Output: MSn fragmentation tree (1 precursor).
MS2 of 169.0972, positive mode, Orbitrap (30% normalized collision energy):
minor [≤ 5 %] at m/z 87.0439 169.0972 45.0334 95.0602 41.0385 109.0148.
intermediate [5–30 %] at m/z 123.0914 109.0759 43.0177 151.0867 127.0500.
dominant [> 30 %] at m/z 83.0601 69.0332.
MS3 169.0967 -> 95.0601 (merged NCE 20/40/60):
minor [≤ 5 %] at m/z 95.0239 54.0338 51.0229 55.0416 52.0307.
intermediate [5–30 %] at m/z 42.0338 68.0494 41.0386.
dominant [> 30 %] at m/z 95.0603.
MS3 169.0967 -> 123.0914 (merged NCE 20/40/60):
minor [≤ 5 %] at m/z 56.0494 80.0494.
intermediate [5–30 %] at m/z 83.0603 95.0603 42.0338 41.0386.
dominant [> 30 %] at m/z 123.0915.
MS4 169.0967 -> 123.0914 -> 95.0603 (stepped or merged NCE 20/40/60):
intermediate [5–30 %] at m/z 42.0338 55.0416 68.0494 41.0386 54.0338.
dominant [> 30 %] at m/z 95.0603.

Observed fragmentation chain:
C8H13N2O2+ -(C3H6O2)-> C5H7N2+
C8H13N2O2+ -(CH2O2)-> C7H11N2+ -(C2H4)-> C5H7N2+
1. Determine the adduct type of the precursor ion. [M+H]+
2. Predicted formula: C8H12N2O2
3. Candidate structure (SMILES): Cc1ccn(CC(C)C(=O)O)n1
4. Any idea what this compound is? 2-Methyl-3-(3-methyl-pyrazol-1-yl)-propionic acid
